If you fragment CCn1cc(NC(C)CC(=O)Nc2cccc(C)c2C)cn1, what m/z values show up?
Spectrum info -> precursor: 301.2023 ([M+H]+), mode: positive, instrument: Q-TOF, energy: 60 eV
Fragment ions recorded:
{"mzs": [69.0452,81.0449,82.0527,83.0606,105.0701,106.0660,107.0739,109.0642,109.0771,110.0721,122.0973,138.1031],
 "intensities": [8,21,11,48,9,8,39,18,9,100,17,39]}
